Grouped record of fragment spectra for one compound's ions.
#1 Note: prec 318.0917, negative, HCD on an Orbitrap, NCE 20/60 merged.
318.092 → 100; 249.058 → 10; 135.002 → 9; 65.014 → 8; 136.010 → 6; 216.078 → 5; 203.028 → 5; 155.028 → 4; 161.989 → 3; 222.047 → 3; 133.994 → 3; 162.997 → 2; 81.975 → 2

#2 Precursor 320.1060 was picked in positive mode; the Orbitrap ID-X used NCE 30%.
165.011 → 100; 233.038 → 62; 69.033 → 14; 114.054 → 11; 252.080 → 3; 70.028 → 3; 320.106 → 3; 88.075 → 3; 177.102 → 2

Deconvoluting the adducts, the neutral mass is 319.0990 from 318.0917 as [M-H]-, 319.0987 from 320.1060 as [M+H]+.
{"formula": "C15H17N3O3S", "fragments": "from the [M-H]- precursor, 203.028 C10H7N2OS-; 161.989 C7H2N2OS-; 136.010 C6H4N2S-; 135.002 C6H3N2S-", "smiles": "Cc1c(C(=O)N2CCOCC2)sc(NC(=O)C2CC2)c1C#N", "name": "N-[3-cyano-4-methyl-5-(morpholin-4-ylcarbonyl)thien-2-yl]cyclopropanecarboxamide"}
